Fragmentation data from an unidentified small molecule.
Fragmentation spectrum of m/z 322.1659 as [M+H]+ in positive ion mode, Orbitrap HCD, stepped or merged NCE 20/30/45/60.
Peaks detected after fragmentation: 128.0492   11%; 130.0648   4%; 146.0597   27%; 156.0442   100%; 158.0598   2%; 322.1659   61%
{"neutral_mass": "321.1590", "precursor_ion": "C18H20N5O+", "fragments": "156.0442 C10H6NO+; 130.0648 C9H8N+; 128.0492 C9H6N+", "formula": "C18H19N5O", "rdbe": "12", "groups": "amide, benzene ring, pyridine, piperidine", "smiles": "Cc1nc(C2CCN(C(=O)c3ccc4ncccc4c3)CC2)n[nH]1", "name": "6-[4-(5-METHYL-4H-1,2,4-TRIAZOL-3-YL)PIPERIDINE-1-CARBONYL]QUINOLINE"}
